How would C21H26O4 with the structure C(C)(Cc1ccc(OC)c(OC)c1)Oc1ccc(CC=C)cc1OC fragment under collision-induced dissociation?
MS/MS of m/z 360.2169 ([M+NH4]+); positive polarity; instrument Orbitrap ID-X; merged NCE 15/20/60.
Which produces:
91.0540 / 4% C7H7+, 121.0646 / 4% C8H9O+, 132.0568 / 2% C9H8O+, 136.0517 / 6% C8H8O2+, 138.0675 / 6% C8H10O2+, 147.0804 / 3% C10H11O+, 148.0881 / 4% C10H12O+, 149.0596 / 3% C9H9O2+, 151.0752 / 32% C9H11O2+, 164.0832 / 7% C10H12O2+, 179.1068 / 100% C11H15O2+
